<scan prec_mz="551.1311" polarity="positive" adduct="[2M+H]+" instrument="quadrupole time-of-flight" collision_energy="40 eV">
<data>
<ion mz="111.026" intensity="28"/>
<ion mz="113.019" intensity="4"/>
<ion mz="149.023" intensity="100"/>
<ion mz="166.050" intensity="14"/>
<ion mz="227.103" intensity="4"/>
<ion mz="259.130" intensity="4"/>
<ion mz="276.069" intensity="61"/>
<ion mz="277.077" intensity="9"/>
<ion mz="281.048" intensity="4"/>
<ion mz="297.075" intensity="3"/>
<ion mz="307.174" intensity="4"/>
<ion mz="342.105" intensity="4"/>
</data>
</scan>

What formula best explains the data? C14H13NO3S. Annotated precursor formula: C28H27N2O6S2+. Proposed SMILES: O=C(O)c1cccc(C(=O)NCCc2ccsc2)c1.
